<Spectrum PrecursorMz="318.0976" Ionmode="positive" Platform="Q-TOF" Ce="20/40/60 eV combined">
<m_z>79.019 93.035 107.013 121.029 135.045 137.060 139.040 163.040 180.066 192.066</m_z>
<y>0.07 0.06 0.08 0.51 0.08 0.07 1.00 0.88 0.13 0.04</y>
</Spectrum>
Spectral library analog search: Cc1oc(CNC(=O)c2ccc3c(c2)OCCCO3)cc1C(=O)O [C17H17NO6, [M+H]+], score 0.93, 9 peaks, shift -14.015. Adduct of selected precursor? [M+H]+. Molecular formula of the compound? C16H15NO6. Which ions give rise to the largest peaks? 163.040 C9H7O3+; 139.040 C7H7O3+; 121.029 C7H5O2+. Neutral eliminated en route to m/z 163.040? C7H9NO3. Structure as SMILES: Cc1oc(CNC(=O)c2ccc3c(c2)OCCO3)cc1C(=O)O.
